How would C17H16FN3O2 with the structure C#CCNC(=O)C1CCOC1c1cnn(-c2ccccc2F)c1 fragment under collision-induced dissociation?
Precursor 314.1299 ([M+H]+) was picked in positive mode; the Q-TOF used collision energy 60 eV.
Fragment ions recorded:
- 95.0294 | 95 = C6H4F+
- 102.0342 | 23 = C7H4N+
- 116.0499 | 35 = C8H6N+
- 122.0406 | 100
- 136.0558 | 24
- 148.0563 | 30
- 163.0674 | 32 = C9H8FN2+
- 201.0829 | 30 = C12H10FN2+
